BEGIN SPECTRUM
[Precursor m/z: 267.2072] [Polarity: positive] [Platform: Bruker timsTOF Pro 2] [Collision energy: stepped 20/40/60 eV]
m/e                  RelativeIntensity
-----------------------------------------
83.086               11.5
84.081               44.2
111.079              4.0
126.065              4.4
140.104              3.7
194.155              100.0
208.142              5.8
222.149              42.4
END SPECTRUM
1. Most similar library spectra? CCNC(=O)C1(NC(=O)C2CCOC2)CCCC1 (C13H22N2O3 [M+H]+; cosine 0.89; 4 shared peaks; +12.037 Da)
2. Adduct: [M+H]+
3. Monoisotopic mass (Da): 266.1994
4. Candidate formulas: C8H26N8S (-0.7 ppm), C15H26N2O2 (+1.9 ppm), C12H27FN2O3 (-2.4 ppm), C10H27ClN6 (+5.1 ppm), C8H23FN8O (+7.7 ppm)
5. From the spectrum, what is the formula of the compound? C15H26N2O2
6. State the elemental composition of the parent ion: C15H27N2O2+
7. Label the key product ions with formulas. 111.079 C7H11O+; 84.081 C5H10N+; 83.086 C6H11+
8. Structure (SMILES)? CCNC(=O)C1(NC(=O)C2CCCCC2)CCCC1
9. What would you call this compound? N-[1-(ethylcarbamoyl)cyclopentyl]cyclohexanecarboxamide
